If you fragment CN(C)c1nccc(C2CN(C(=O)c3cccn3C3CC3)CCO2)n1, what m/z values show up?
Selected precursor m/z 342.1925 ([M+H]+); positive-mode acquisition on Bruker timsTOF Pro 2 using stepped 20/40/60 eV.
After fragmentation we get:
77.039=102
79.054=192
106.065=789
134.060=1000
166.098=214
177.103=387
235.119=149
342.193=479
Collision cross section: 185.1
